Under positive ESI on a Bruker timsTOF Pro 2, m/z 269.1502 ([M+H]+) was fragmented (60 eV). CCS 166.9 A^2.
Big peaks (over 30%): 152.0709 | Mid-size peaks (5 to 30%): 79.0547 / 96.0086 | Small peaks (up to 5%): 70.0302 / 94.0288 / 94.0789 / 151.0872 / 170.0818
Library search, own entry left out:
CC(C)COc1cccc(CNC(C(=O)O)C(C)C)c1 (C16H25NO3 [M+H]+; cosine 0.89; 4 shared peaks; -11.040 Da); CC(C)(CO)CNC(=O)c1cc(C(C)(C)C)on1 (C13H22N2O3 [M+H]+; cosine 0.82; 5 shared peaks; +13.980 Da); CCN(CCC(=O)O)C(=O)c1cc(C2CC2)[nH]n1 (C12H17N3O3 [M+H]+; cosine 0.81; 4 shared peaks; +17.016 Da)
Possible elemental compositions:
C13H20N2O4 (+2.3 ppm), C11H22F2N2OS (+3.1 ppm), C11H25O5P (-3.9 ppm); 17 CHNOPSFCl formulas within 10 ppm
Elemental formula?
C13H20N2O4
Ion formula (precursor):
C13H21N2O4+
Rings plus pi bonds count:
5
Please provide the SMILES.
CC(NC(=O)c1cc(C(C)(C)C)on1)C(C)C(=O)O
